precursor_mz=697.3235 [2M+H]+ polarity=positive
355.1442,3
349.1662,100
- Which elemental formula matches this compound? C20H20N4O2
- Which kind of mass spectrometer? Bruker timsTOF Pro 2
- Collision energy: 20 eV
- Collision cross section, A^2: 252.2
